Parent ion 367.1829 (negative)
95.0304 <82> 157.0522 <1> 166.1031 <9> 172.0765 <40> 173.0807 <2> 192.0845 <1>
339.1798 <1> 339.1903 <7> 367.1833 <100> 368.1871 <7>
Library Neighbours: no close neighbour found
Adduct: [M-H]-
Formula: C22H25FN2O2
Fragments: 172.0765 C11H10NO-; 166.1031 C10H13FN-; 95.0304 C6H4F-
Smiles: CCN(C(=O)C(=O)NC(c1ccccc1)C1CC1)C(C)c1ccc(F)cc1
Instrument: Bruker timsTOF Pro 2
Collision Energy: 20/40/60 eV combined
Ccs: 190.2
